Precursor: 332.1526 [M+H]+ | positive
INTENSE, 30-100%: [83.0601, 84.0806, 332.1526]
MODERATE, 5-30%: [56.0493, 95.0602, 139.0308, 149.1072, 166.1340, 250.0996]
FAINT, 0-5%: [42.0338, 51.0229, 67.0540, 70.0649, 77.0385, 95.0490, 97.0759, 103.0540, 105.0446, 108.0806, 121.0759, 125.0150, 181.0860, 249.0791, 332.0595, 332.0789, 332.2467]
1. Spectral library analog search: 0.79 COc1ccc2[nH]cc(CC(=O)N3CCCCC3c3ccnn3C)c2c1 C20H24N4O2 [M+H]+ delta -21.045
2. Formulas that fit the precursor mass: C18H22ClN3O (+0.6 ppm), C13H27F2NO2S2 (+0.6 ppm), C8H20ClF2N9O (+1.8 ppm), C10H26ClN5O3S (+2.5 ppm); 22 CHNOPSFCl formulas within 5 ppm
3. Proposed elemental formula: C18H22ClN3O
4. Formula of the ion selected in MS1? C18H23ClN3O+
5. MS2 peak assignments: 250.0996 C14H17ClNO+; 166.1340 C9H16N3+; 149.1072 C9H13N2+; 139.0308 C8H8Cl+; 95.0602 C5H7N2+; 84.0806 C5H10N+; 83.0601 C4H7N2+; 56.0493 C3H6N+
6. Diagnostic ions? 125.0150 = chlorobenzyl, 84.0806 = tetrahydropyridinium (piperidine type)
7. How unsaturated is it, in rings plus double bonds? 9
8. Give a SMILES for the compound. Cn1nccc1C1CCCCN1C(=O)CCc1cccc(Cl)c1
9. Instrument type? Orbitrap ID-X, MSn scans merged into one pseudo-MS2
10. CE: stepped or merged NCE 20/40/45/60
